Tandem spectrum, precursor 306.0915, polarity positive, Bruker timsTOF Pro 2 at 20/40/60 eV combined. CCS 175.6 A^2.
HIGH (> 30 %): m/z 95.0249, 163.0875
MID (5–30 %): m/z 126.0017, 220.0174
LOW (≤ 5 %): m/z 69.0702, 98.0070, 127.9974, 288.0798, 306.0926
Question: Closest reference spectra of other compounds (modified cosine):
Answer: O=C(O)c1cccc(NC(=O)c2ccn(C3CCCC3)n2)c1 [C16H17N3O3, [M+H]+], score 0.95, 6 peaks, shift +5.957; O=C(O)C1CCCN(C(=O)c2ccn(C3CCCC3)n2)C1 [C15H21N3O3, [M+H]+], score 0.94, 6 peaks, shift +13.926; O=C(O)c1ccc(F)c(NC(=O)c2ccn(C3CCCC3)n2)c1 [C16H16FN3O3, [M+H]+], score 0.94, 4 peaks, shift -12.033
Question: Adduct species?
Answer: [M+H]+
Question: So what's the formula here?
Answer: C14H15N3O3S
Question: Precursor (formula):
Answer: C14H16N3O3S+
Question: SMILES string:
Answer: C1CCC(n2ccc(C(=O)Nc3cc(C(=O)O)cs3)n2)C1
Question: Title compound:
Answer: 5-(1-cyclopentyl-1H-pyrazole-3-amido)thiophene-3-carboxylic acid
